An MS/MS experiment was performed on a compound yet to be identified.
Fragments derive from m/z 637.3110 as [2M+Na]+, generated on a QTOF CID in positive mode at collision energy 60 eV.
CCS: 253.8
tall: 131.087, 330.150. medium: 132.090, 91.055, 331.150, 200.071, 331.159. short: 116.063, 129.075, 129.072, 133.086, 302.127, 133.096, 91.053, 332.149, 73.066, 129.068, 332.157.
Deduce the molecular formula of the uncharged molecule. C17H25NO2S. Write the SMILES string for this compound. O=S(=O)(CC1CCCCC1)NC(c1ccccc1)C1CC1.
